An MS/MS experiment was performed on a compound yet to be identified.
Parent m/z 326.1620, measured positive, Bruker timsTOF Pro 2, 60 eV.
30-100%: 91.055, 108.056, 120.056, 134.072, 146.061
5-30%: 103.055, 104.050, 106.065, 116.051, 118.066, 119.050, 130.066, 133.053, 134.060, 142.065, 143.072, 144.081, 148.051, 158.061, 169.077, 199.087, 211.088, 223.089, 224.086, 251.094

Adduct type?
[M+H]+
What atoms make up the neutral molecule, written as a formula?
C17H19N5O2
Predicted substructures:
amide; aniline nitrogen; benzene ring; pyrazole
Suggested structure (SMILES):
CNC(=O)c1cc(C)ccc1NCc1cc(-c2cnn(C)c2)no1
